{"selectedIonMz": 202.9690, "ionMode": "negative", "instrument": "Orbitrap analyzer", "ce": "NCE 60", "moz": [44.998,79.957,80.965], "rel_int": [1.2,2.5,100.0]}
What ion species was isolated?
[M-H]-
Which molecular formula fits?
C3H8O6S2
Class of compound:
Organosulfonic acids and derivatives
Groups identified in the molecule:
sulfonic acid
Structure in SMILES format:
C(CCS(=O)(=O)O)S(=O)(=O)O
What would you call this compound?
Eprodisate
